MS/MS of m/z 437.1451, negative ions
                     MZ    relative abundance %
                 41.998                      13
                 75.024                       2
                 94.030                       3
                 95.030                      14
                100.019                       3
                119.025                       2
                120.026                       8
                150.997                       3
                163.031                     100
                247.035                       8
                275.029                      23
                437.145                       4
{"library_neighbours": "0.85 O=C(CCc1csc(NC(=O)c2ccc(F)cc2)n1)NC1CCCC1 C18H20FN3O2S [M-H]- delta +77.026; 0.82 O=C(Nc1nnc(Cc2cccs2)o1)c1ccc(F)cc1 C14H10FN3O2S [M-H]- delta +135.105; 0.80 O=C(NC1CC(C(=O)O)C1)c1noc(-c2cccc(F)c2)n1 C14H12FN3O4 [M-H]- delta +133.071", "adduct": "[M-H]-", "formula": "C23H23FN4O2S", "diagnostic_ions": "41.998 = cyanate", "smiles": "O=C(Nc1nc(CCC(=O)N2CCN(c3ccccc3)CC2)cs1)c1ccc(F)cc1", "instrument": "Orbitrap ID-X, MSn scans merged into one pseudo-MS2", "collision_energy": "merged NCE 20/40/60"}
